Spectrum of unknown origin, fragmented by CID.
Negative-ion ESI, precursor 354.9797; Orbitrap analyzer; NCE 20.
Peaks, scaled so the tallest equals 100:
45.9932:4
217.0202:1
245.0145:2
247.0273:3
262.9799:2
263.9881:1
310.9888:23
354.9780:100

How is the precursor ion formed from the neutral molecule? [M-H]-
Precursor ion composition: C13H8ClN2O6S-
Key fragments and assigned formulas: 310.9888 C12H8ClN2O4S-, 45.9932 NO2-
Which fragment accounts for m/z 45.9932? NO2-
Composition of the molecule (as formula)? C13H9ClN2O6S
Chemotaxonomic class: Sulfanilides
Connectivity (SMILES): O=C(O)c1ccccc1NS(=O)(=O)c1ccc(Cl)c([N+](=O)[O-])c1
